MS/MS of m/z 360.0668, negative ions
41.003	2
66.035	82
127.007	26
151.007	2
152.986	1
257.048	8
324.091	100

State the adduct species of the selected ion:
[M+Cl]-
What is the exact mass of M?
325.0982
Formula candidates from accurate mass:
C13H16ClF4N3 (+1.6 ppm), C18H16ClN3O (-2.4 ppm), C12H21Cl2N3O3 (+4.3 ppm); 28 CHNOPSFCl formulas within 5 ppm
Empirical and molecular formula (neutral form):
C18H16ClN3O
What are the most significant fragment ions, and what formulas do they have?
324.091 C18H15ClN3O-; 257.048 C14H10ClN2O-; 127.007 C5H4ClN2-; 66.035 C4H4N-
Molecule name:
EiM08-39230
SMILES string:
O=C(CC(c1ccccc1)n1cccc1)Nc1ccc(Cl)nc1
MS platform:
Orbitrap ID-X, MSn scans merged into one pseudo-MS2
Which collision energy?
merged NCE 15/20/40/60
